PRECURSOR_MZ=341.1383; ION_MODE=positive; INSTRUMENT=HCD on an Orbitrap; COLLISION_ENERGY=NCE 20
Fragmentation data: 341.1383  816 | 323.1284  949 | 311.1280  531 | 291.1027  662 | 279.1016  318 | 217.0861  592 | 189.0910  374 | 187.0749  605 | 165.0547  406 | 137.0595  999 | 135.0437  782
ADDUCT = [M+H-H2O]+
CANDIDATE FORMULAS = C20H22O6 (-0.1 ppm), C15H29Cl2FN2S (+0.9 ppm), C15H31ClO3S2 (+3.6 ppm); 41 CHNOPSFCl formulas within 5 ppm
FORMULA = C20H22O6
CLASS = Fatty acid esters
SMILES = C=C1C(=O)OC2C3C(C)=CC(=O)C3=C(C)C(OC(=O)C(C)=CC)C(O)C12
NAME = Deoxypumilin
REPORTED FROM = Blainvillea acmella
